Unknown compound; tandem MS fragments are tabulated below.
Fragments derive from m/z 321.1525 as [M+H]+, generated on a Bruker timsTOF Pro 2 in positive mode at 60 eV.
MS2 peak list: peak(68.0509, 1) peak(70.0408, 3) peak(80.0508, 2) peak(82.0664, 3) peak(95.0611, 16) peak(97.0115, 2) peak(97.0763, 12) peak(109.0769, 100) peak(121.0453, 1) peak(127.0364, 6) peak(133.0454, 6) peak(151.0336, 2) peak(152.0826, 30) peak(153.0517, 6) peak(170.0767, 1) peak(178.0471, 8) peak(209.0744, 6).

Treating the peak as [M+H]+ leaves a neutral of 321.1525 - 1.0073 = 320.1452 Da.
Candidates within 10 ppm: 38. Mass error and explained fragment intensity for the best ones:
C11H24N6OS2 -0.2 ppm, 85%
C16H18F2N4O +1.1 ppm, 91%
C11H16N10O2 -1.7 ppm, 84%
C11H21FN6O2S +6.7 ppm, 88%
C13H22F2N4OS -9.4 ppm, 87%
Taking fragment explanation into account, C16H18F2N4O ranks highest (+1.1 ppm; RDBE 9).
Top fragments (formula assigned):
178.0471 C10H6F2N+, loss of C6H13N3O
153.0517 C9H7F2+, loss of C7H12N4O
152.0826 C7H10N3O+, loss of C9H9F2N
127.0364 C7H5F2+, loss of C9H14N4O
97.0763 C5H9N2+, loss of C11H10F2N2O
For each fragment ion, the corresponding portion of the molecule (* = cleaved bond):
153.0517 *CCc1c(F)ccc(F)c1C*
152.0826 *C(=O)NCc1cc(C)nn1C
97.0763 *c1cc(C)nn1C
Identified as Cc1cc(CNC(=O)N2CCc3c(F)ccc(F)c3C2)n(C)n1 (molecular formula C16H18F2N4O).
